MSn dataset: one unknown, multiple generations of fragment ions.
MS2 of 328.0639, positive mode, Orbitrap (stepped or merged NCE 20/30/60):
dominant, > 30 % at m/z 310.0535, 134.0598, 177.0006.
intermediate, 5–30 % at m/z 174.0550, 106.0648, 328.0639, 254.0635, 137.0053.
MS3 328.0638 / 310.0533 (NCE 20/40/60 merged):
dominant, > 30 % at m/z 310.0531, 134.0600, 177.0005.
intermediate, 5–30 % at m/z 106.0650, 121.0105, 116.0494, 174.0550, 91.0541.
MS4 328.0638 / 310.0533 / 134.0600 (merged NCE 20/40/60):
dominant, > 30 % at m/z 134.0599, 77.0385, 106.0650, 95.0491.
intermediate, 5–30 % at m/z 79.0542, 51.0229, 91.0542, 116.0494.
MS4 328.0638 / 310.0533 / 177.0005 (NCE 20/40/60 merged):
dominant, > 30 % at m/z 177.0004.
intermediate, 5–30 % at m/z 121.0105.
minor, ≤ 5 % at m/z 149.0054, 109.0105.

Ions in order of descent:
C17H14NO4S+, minus H2O gives C17H12NO3S+, minus C9H4O2S gives C8H8NO+
C17H14NO4S+, minus H2O gives C17H12NO3S+, minus C8H7NO gives C9H5O2S+
adduct: [M+H]+
formula: C17H13NO4S
smiles: Cn1c(=O)c(Sc2ccccc2C(=O)O)c(O)c2ccccc21
